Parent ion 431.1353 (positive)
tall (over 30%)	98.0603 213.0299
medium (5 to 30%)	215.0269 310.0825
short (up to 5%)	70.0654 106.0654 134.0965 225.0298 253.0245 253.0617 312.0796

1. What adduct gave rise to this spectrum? [M+H]+
2. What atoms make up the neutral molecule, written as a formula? C21H20F2N4O2S
3. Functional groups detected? amide; secondary amine; benzene ring; thiazole; aryl fluoride
4. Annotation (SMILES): CC(C)(NCC(=O)Nc1nc(-c2ccc(F)c(F)c2)cs1)C(=O)Nc1ccccc1
5. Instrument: Bruker timsTOF Pro 2
6. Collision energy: 40 eV
7. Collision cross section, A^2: 204.5
